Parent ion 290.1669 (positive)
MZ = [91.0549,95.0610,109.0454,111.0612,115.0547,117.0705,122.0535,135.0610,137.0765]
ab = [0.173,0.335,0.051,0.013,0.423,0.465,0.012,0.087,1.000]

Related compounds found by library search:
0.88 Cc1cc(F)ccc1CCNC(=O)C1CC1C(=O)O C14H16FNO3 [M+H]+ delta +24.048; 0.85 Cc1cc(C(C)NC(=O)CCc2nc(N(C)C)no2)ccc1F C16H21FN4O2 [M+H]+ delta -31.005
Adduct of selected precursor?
[M+H]+
Which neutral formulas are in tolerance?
C16H20FN3O (+2.0 ppm), C14H25FNO2P (-3.7 ppm), C16H23N3S (-5.7 ppm), C10H22F3N3O3 (-5.9 ppm); 13 CHNOPSFCl formulas within 10 ppm
Which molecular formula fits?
C16H20FN3O
Which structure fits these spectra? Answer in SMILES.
Cc1ccc(C(C)NC(=O)CCc2cnn(C)c2)cc1F
MS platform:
Bruker timsTOF Pro 2
Which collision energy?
40 eV
Collision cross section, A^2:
165.3
